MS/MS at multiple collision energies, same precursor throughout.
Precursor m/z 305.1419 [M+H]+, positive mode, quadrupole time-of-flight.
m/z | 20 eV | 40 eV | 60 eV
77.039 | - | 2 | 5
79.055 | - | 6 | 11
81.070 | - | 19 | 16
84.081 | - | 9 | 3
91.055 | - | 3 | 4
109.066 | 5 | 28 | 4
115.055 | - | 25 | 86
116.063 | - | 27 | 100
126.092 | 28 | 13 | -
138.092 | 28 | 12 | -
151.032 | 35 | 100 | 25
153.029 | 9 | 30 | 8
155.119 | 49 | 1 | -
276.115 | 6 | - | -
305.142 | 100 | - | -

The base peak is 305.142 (C17H22ClN2O+) when the collision energy is low and 116.063 (C9H8+) when it is high.
Question: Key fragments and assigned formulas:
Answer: 155.119 C8H15N2O+, 151.032 C9H8Cl+, 138.092 C8H12NO+, 126.092 C7H12NO+, 116.063 C9H8+, 115.055 C9H7+, 109.066 C7H9O+, 81.070 C6H9+
Question: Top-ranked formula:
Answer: C17H21ClN2O
Question: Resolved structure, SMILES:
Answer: O=C(NC1CCc2c(Cl)cccc21)C1CC12CCNCC2
